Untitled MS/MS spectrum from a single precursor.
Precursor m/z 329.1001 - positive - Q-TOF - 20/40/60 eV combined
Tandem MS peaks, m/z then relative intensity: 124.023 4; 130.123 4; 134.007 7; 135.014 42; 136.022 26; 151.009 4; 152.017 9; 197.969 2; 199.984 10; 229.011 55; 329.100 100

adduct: [M+H]+
precursor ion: C14H21N2O3S2+
formula: C14H20N2O3S2
rdbe: 6
groups: alcohol; sulfonamide; pyridine; thiophene
smiles: O=S(=O)(c1cnc2ccsc2c1)N(C)C(CO)C(C)(C)C
